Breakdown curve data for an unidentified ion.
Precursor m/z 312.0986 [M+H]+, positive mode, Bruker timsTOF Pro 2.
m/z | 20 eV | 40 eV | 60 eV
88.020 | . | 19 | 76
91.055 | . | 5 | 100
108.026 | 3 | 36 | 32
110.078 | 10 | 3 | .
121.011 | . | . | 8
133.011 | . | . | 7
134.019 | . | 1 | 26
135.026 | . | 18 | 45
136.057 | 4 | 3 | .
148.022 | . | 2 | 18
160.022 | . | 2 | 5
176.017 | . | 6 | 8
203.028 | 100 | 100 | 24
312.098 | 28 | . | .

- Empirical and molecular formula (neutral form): C14H15F2N3OS
- Which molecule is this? 3-(2,2-difluoroethyl)-3-ethyl-1-(5-phenyl-1,3-thiazol-2-yl)urea
- Assigned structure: CCN(CC(F)F)C(=O)Nc1ncc(-c2ccccc2)s1
